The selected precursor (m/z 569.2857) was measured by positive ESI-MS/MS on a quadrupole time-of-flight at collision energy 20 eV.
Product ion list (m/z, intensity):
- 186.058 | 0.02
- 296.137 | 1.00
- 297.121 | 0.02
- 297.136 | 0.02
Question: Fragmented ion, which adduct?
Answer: [2M+Na]+
Question: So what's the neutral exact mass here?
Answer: 273.1477
Question: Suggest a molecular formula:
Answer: C15H19N3O2
Question: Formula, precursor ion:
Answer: C30H38N6NaO4+
